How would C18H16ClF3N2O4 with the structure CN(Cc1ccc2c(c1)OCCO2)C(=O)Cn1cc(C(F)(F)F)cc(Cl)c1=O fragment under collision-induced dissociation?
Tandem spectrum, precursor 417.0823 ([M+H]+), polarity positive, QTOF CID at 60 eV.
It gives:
No.  m/z  Intensität
1  149.061  100
2  123.045  21
3  121.066  15
4  77.039  15
5  105.033  8
6  91.055  4
7  105.037  4
8  131.051  3
9  103.055  2
